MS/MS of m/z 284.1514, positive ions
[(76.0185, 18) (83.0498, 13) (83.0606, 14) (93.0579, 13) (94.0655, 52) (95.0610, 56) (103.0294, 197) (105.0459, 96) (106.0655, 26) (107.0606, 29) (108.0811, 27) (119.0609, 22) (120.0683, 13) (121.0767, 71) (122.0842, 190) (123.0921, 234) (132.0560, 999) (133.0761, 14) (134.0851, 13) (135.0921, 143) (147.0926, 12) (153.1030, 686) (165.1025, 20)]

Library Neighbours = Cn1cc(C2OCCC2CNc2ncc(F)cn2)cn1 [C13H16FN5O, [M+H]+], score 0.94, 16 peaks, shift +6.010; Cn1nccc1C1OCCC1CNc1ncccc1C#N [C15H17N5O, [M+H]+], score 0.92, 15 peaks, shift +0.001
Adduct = [M+H]+
Candidate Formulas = C12H18FN5O2 (-1.2 ppm), C15H17N5O (+2.9 ppm), C11H22FNO6 (+3.6 ppm), C11H25NO5S (-4.3 ppm); 17 CHNOPSFCl formulas within 10 ppm
Formula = C15H17N5O
Precursor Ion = C15H18N5O+
Name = 6-({[(2R,3S)-2-(1-methyl-1H-pyrazol-5-yl)oxolan-3-yl]methyl}amino)pyridine-3-carbonitrile
Smiles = Cn1nccc1C1OCCC1CNc1ccc(C#N)cn1
Instrument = Bruker timsTOF Pro 2
Collision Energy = 40 eV
Ccs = 167.8
